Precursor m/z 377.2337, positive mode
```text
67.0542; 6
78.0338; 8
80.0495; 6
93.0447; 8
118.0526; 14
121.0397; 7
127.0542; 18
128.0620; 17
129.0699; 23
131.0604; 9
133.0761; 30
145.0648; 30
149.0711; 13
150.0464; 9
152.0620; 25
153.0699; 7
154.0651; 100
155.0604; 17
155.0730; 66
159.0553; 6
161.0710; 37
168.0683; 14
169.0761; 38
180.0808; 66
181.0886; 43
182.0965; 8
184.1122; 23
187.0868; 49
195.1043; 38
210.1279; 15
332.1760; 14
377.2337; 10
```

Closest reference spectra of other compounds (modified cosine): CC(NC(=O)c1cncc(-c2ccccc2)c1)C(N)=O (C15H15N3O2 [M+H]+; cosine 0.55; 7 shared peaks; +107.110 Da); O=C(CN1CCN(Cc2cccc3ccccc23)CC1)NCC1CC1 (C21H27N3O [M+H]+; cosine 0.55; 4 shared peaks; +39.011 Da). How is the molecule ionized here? [M+H]+. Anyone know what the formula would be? C23H28N4O. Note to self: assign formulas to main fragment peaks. 195.1043 C14H13N+, 187.0868 C11H11N2O+, 181.0886 C13H11N+, 180.0808 C13H10N+, 169.0761 C11H9N2+, 161.0710 C9H9N2O+, 155.0730 C11H9N+, 154.0651 C11H8N+. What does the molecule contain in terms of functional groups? amide, benzene ring, pyridine, indole, piperidine. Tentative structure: c1ccc(CC)c2[nH]cc(C3CCN(c4ncccc4C(=O)N(C)C)CC3)c12. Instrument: Orbitrap ID-X, MSn scans merged into one pseudo-MS2. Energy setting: stepped or merged NCE 20/30/40/60.
